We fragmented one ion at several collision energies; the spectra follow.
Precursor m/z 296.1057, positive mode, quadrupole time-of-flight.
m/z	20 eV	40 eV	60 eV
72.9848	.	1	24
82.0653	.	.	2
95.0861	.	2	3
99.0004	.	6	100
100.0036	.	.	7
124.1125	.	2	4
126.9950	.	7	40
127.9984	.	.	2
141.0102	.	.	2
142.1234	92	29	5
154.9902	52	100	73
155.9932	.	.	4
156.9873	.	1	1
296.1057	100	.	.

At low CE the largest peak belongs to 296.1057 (C15H19ClNO3+); by high CE, 99.0004 (C5H4Cl+) is largest.
Question: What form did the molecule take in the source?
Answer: [M+H]+
Question: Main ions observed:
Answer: 154.9902 C7H4ClO2+, 142.1234 C8H16NO+, 126.9950 C6H4ClO+, 99.0004 C5H4Cl+
Question: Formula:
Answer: C15H18ClNO3
Question: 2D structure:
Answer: CC1(C)CN(C(=O)c2ccc(Cl)cc2O)C2COCC21
